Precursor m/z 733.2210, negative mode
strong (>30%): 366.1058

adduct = [2M-H]-
formula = C17H16F3N3O3
instrument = Bruker timsTOF Pro 2
collision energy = 20 eV
ccs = 260.1
